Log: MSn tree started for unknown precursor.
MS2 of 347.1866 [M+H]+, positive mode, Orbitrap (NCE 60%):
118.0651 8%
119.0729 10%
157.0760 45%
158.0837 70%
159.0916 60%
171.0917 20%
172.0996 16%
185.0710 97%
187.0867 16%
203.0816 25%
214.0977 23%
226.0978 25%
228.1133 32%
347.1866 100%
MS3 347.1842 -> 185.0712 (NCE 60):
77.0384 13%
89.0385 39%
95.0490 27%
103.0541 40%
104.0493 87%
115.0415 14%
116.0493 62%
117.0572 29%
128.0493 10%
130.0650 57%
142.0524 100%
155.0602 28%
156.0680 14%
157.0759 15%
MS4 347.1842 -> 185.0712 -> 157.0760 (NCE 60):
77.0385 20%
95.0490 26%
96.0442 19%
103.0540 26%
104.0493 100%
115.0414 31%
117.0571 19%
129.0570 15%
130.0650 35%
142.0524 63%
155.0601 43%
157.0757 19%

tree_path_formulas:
C21H23N4O+ -(C10H14N2)-> C11H9N2O+ -(CO)-> C10H9N2+
Anyone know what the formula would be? C21H22N4O. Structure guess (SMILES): Cn1cc(-c2ccncc2)cc1C(=O)N1CCN(c2ccccc2)CC1.
